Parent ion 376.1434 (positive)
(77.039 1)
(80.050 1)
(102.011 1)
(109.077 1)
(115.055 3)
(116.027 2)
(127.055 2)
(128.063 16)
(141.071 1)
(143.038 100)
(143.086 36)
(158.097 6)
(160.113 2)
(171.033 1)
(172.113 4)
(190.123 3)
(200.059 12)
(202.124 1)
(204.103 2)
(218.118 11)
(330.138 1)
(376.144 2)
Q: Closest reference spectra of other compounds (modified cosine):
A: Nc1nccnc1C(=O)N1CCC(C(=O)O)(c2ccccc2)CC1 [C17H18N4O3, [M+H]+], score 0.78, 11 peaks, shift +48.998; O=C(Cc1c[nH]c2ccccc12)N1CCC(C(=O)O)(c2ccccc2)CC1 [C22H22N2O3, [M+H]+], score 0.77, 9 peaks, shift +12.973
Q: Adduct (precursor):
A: [M+H]+
Q: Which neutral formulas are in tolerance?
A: C16H23ClFN3O4 (0.0 ppm), C9H23ClFN9O2S (-1.8 ppm), C19H22ClN3O3 (+3.1 ppm), C14H28ClFNO5P (-4.4 ppm); 96 CHNOPSFCl formulas within 10 ppm
Q: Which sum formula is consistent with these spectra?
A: C19H22ClN3O3
Q: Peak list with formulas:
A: 218.118 C13H16NO2+; 200.059 C8H11ClN3O+; 172.113 C12H14N+; 158.097 C11H12N+; 143.086 C11H11+; 143.038 C6H8ClN2+; 128.063 C10H8+
Q: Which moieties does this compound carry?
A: carboxylic acid, amide, benzene ring, piperidine, pyrazole, aryl chloride
Q: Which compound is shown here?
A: 1-[2-(4-chloro-3,5-dimethyl-1H-pyrazol-1-yl)acetyl]-4-phenylpiperidine-4-carboxylic acid
Q: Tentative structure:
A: Cc1nn(CC(=O)N2CCC(C(=O)O)(c3ccccc3)CC2)c(C)c1Cl
Q: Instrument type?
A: Bruker timsTOF Pro 2
Q: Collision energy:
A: 40 eV
Q: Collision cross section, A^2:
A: 191.8
